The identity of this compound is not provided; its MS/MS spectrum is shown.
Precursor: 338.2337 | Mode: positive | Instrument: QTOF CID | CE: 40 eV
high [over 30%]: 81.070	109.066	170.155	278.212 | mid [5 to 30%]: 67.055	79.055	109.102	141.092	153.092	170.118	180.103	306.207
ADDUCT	[M+H]+
FORMULA	C19H31NO4
SMILES	COC(=O)C1CCC(C(=O)N2CCOC3(CCCCCC3)C2)CC1
